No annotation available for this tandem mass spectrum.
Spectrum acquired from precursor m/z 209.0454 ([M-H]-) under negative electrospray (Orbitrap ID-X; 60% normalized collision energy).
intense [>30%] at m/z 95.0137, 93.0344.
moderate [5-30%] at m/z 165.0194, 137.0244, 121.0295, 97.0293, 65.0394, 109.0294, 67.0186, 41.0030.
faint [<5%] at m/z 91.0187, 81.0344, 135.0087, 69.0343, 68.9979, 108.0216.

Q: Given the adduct [M-H]-, what is the neutral mass? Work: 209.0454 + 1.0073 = 210.0527 Da.
Within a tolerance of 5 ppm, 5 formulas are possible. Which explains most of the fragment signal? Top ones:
C8H12F2O2S +0.3 ppm, 92%
C10H10O5 -0.7 ppm, 100%
C5H11ClN4O3 +3.4 ppm, 26%
C11H14S2 -4.8 ppm, 4%
The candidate C10H10O5 wins on explained fragment intensity; error -0.7 ppm, RDBE 6.
Given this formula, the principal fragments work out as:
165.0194 C8H5O4-, loss of C2H4O
137.0244 C7H5O3-, loss of C3H4O2
121.0295 C7H5O2-, loss of C3H4O3
109.0294 C6H5O2-, loss of C4H4O3
93.0344 C6H5O-, loss of C4H4O4
67.0186 C4H3O-, loss of C6H6O4
65.0394 C5H5-, loss of C5H4O5
Fragmentation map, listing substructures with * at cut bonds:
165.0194 *C(=O)c1c(O)cc(O)cc1C(*)O
109.0294 *c1cc(O)cc(O)c1*
Annotated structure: 3,4-Dihydro-3-methyl-4,6,8-trihydroxy-1H-2-benzopyran-1-one (C10H10O5), CC1OC(=O)c2c(O)cc(O)cc2C1O
